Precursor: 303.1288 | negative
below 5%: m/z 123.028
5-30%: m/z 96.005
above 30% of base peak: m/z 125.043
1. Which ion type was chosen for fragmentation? [M-H]-
2. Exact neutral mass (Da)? 304.1358
3. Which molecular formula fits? C15H20N4OS
4. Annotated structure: Cc1nn(C)c(NC(=O)c2scnc2C2CCCC2)c1C
5. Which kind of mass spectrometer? Bruker timsTOF Pro 2
6. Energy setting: 60 eV
7. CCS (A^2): 177.9
